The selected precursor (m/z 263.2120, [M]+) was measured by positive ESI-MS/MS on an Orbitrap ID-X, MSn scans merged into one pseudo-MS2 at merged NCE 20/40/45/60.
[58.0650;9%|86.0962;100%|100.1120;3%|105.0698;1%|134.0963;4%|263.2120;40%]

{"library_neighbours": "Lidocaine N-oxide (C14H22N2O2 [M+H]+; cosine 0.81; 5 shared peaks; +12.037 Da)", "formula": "C16H27N2O+", "fragments": "134.0963 C9H12N+; 86.0962 C5H12N+", "class": "Organic acids and derivatives > Carboxylic acids and derivatives > Amino acids, peptides, and analogues", "smiles": "CC[N+](CC)(CC)CC(=O)Nc1c(C)cccc1C"}
